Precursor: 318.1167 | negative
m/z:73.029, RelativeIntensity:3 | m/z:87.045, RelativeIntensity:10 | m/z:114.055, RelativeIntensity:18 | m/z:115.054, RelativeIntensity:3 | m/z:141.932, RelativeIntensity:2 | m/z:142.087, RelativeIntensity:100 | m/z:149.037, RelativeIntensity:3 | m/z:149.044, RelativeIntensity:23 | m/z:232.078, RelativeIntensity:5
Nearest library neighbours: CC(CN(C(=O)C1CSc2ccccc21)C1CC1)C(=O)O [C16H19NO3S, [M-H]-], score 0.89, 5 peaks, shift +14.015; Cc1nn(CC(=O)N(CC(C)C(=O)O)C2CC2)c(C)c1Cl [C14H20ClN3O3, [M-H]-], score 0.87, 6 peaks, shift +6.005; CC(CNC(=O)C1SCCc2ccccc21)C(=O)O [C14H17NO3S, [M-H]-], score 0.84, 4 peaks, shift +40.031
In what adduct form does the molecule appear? [M-H]-
Neutral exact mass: 319.1242
Based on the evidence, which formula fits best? C17H21NO3S
Index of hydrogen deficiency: 8
Structure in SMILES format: CC(CN(C(=O)C1SCCc2ccccc21)C1CC1)C(=O)O
Which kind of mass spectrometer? Bruker timsTOF Pro 2
Collision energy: 40 eV
Collision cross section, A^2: 176.7
